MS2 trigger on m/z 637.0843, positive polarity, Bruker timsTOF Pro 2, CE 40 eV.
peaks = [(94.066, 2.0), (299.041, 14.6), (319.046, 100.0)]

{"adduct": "[2M+H]+", "formula": "C13H10ClF3N2O2", "rdbe": "8", "groups": "pyridine; trifluoromethyl; aryl chloride", "smiles": "n1(C)ccc(Cn2cc(C(F)(F)F)cc(Cl)c2=O)cc1=O"}
